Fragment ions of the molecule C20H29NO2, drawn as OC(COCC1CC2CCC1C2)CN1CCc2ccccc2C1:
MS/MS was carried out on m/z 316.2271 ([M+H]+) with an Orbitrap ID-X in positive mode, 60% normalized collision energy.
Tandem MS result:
146.096,100 "C10H12N+"
67.054,97 "C5H7+"
190.122,27 "C12H16NO+"
109.101,24 "C8H13+"
86.060,18 "C4H8NO+"
172.112,12 "C12H14N+"
44.049,11 "C2H6N+"
81.069,10 "C6H9+"
119.085,9 "C9H11+"
88.075,9 "C4H10NO+"
104.070,6 "C4H10NO2+"
117.069,5 "C9H9+"
208.133,5 "C12H18NO2+"
105.069,4 "C8H9+"
131.073,3 "C9H9N+"
65.038,3 "C5H5+"
144.080,2 "C10H10N+"
316.227,2 "C20H30NO2+"
55.054,2 "C4H7+"
